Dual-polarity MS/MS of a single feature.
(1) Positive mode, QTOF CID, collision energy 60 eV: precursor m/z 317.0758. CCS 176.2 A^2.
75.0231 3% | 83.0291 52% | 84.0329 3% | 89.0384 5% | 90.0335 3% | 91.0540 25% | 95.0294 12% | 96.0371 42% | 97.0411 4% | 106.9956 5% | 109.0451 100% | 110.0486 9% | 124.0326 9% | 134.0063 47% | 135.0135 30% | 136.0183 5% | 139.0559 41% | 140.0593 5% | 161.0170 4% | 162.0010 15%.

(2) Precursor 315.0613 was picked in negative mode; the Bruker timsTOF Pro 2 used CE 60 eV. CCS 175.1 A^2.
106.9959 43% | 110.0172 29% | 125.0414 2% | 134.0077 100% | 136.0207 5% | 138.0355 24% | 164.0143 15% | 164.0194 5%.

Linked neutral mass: 316.0685 from 317.0758 as [M+H]+, 316.0686 from 315.0613 as [M-H]-
Q: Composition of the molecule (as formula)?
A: C16H13FN2O2S
Q: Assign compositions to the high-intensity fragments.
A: from the [M+H]+ precursor, 139.0559 C8H8FO+, 134.0063 C7H4NS+, 109.0451 C7H6F+, 96.0371 C6H5F+, 83.0291 C5H4F+
Q: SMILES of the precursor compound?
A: COc1cc(F)cc(CNC(=O)c2ccc3ncsc3c2)c1
